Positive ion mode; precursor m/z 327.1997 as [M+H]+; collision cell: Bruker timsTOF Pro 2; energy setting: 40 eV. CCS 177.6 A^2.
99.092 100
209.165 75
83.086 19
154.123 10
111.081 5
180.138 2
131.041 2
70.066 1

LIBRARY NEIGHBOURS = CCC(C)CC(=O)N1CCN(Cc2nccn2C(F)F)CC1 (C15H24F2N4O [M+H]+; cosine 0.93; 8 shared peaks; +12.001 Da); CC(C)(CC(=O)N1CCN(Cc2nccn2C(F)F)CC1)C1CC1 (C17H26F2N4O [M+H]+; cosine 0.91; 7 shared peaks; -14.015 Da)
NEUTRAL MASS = 326.1918
FORMULA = C16H24F2N4O
PRECURSOR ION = C16H25F2N4O+
FRAGMENTS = 209.165 C12H21N2O+, 154.123 C9H16NO+, 111.081 C7H11O+, 99.092 C5H11N2+, 83.086 C6H11+
SMILES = CC1(C)CC(C(=O)N2CCN(Cc3nccn3C(F)F)CC2)C1
NAME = 1-{[1-(difluoromethyl)-1H-imidazol-2-yl]methyl}-4-(3,3-dimethylcyclobutanecarbonyl)piperazine
